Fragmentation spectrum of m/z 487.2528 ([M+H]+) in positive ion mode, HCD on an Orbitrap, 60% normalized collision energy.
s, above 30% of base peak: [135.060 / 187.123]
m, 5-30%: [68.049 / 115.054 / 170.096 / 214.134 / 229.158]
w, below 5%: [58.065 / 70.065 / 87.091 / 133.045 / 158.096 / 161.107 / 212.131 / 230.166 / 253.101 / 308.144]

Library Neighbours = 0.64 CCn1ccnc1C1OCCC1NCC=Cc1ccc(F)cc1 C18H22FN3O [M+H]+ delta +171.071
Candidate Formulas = C30H40Cl2O (-0.2 ppm), C26H35FN4O2S (-2.0 ppm), C21H30F4N8O (-4.8 ppm); 94 CHNOPSFCl formulas within 5 ppm
Formula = C26H35FN4O2S
Smiles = CN(C)C1CN(C2CCc3cccc(F)c32)CC1c1ccc(N2CCN(S(C)(=O)=O)CC2)cc1
